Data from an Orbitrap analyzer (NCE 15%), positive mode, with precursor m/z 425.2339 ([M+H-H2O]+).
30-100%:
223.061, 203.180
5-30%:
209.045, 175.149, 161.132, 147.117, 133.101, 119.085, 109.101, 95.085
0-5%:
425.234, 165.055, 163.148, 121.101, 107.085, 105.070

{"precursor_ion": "C26H33O5+", "formula": "C26H34O6", "rdbe": "10", "np_class": "Shikimates and Phenylpropanoids; Coumarins", "smiles": "COc1cc2ccc(=O)oc2c(OC)c1OCC1C(C)=CCC2C(C)(C)C(O)CCC12C"}
